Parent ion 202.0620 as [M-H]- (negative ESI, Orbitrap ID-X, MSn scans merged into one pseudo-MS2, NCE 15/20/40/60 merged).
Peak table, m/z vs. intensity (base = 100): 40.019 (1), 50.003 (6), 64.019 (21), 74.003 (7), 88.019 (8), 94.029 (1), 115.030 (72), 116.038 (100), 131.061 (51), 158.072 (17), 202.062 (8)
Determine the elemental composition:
C10H9N3O2
Structural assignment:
Cn1cc(-c2ncccc2C(=O)O)cn1
